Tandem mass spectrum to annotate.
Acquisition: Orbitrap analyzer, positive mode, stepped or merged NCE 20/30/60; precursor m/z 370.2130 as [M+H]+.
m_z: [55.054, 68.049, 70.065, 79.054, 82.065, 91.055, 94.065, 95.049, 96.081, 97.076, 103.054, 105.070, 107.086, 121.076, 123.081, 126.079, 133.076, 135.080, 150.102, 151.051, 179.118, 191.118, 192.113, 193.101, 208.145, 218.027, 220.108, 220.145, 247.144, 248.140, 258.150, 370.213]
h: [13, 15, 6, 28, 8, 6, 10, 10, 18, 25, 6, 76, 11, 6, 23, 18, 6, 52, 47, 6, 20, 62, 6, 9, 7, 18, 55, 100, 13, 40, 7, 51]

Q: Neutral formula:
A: C21H27N3O3
Q: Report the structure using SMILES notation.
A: Cc1ccc(C)c(OCC(=O)N2CCC3CCC32c2nnc(C(C)C)o2)c1
